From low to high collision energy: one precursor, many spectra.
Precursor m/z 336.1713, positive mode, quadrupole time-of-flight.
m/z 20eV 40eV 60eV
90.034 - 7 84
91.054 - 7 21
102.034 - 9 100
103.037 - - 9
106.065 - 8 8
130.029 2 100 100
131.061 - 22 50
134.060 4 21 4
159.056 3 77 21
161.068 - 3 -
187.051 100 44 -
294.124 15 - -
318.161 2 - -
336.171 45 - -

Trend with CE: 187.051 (C10H7N2O2+) dominant early, 102.034 (C7H4N+) dominant late.
Adduct	[M+H]+
Fragments	294.124 C17H16N3O2+, 187.051 C10H7N2O2+, 159.056 C9H7N2O+, 134.060 C8H8NO+, 131.061 C8H7N2+, 130.029 C8H4NO+, 102.034 C7H4N+, 91.054 C7H7+
Formula	C20H21N3O2
Smiles	Cc1ccccc1N(C(=O)c1nn(C)c(=O)c2ccccc12)C(C)C
